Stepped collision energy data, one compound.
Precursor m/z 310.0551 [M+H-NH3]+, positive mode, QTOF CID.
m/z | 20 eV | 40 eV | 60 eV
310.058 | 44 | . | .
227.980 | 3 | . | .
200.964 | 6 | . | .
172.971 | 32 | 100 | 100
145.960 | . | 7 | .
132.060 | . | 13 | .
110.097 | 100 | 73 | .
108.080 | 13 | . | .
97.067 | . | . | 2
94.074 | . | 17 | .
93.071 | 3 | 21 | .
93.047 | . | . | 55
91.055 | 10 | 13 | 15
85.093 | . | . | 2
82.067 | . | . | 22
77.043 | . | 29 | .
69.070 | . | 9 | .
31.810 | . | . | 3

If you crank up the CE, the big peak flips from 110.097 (C7H12N+) to 172.971 (C5H6BrN2+).
formula	C13H19BrN4O
smiles	Cn1ncc(Br)c1CC(=O)NC1CC(N)C12CCC2
